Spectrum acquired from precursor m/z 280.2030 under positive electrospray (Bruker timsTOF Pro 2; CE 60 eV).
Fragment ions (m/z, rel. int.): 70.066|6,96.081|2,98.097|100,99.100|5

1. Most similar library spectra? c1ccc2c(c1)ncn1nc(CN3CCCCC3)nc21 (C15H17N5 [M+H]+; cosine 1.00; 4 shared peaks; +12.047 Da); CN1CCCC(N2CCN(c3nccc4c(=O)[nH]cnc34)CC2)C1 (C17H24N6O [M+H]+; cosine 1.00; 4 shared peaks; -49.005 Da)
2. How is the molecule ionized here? [M+H]+
3. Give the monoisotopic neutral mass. 279.1947
4. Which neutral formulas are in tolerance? C8H25N9S (+1.3 ppm), C14H30ClNO2 (-2.8 ppm), C15H25N3O2 (+3.7 ppm), C10H23F2N7 (-9.2 ppm), C8H22FN9O (+9.3 ppm); 9 CHNOPSFCl formulas within 10 ppm
5. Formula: C15H25N3O2
6. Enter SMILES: OCCC1CCCCN1Cc1nc(C2CCCC2)no1
